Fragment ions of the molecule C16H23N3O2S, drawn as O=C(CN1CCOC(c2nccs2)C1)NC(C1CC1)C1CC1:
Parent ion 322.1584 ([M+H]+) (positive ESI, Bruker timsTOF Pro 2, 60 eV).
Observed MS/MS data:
**STRONG [over 30%]** 67.0546; 77.0385; 91.0544; 93.0701; 95.0858; 98.0601; 112.0217
**MEDIUM [5 to 30%]** 79.0542
